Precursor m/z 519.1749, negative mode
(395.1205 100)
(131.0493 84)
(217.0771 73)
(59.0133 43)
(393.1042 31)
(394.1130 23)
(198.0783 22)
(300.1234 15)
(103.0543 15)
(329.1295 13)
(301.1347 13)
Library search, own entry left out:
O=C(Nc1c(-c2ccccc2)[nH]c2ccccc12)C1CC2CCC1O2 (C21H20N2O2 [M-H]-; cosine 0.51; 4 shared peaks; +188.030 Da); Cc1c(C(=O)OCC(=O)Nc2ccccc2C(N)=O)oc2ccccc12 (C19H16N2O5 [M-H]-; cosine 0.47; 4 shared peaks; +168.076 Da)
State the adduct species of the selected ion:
[M-H]-
Which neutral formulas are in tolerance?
C26H27F3N2O6 (+0.1 ppm), C16H25F5N8O6 (+0.9 ppm), C26H39Cl2FOS2 (+3.5 ppm); 218 CHNOPSFCl formulas within 5 ppm
Give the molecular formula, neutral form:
C26H27F3N2O6
Q: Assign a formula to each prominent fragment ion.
59.0133 C2H3O2-
The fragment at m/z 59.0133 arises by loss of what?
C24H23F3N2O4
rdbe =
13
Class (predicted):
Indoles and derivatives / N-alkylindoles
Structural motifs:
amide; alcohol; benzene ring; indole; aryl fluoride
Molecular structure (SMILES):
CC(C)(CO)c1cc2cc(NC(=O)C3(c4ccc5c(c4)OC(F)(F)O5)CC3)c(F)cc2n1CC(O)CO
What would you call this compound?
Tezacaftor
Instrument:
Orbitrap ID-X
Energy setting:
60% (normalized)
